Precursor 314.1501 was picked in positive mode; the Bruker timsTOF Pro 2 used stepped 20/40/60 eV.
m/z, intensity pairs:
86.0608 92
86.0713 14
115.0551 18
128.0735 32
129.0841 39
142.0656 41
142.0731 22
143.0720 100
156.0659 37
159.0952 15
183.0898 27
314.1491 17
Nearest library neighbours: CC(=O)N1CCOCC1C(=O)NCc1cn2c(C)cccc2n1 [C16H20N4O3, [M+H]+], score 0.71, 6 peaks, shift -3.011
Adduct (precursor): [M+H]+
Best-fit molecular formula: C17H19N3O3
Major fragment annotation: 156.0659 C7H10NO3+; 142.0731 C6H10N2O2+; 142.0656 C10H8N+; 86.0608 C4H8NO+
Connectivity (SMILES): CC(=O)N1CCOCC1C(=O)NCc1ccc2ncccc2c1
